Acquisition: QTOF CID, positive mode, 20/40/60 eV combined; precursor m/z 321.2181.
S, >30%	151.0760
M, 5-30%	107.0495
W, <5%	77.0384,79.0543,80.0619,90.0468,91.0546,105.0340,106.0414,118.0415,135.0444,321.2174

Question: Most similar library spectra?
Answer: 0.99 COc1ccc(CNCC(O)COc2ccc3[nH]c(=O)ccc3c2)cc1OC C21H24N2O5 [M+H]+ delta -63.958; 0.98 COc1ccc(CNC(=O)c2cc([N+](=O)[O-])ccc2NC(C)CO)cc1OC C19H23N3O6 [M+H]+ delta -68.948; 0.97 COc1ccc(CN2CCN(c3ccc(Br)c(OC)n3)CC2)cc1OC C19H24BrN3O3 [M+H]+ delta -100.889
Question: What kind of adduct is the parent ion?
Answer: [M+H]+
Question: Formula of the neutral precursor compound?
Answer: C18H28N2O3
Question: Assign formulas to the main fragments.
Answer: 151.0760 C9H11O2+; 135.0444 C8H7O2+; 107.0495 C7H7O+; 91.0546 C7H7+
Question: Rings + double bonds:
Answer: 6
Question: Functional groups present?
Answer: amide, methoxy, secondary amine, benzene ring
Question: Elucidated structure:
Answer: COc1ccc(CNCCC(=O)NC2CCCCC2)cc1OC
